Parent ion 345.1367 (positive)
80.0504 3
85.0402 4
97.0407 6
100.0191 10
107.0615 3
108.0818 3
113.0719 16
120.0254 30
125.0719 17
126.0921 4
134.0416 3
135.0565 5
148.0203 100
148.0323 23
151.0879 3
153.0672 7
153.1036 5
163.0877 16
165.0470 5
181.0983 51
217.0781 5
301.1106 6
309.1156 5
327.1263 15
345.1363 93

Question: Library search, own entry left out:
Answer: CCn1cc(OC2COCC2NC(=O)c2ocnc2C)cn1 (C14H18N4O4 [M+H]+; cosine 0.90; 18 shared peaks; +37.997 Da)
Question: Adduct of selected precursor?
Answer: [M+H]+
Question: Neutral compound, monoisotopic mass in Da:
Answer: 344.1285
Question: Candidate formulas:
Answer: C12H20F4N4OS (+0.1 ppm), C10H23ClFN6O2P (+0.5 ppm), C17H17FN4O3 (+2.8 ppm), C10H20N10S2 (-5.7 ppm), C15H16F4N4O (+9.9 ppm); 72 CHNOPSFCl formulas within 10 ppm
Question: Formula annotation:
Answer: C17H17FN4O3
Question: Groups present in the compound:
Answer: amide, nitrile, benzene ring, pyrazole, aryl fluoride
Question: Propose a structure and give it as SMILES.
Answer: CCn1cc(OC2COCC2NC(=O)c2ccc(F)c(C#N)c2)cn1
Question: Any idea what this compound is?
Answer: 3-cyano-N-[(3S,4S)-4-[(1-ethyl-1H-pyrazol-4-yl)oxy]oxolan-3-yl]-4-fluorobenzamide
Question: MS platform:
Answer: Bruker timsTOF Pro 2
Question: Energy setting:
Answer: 20/40/60 eV combined
Question: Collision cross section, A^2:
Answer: 181.8
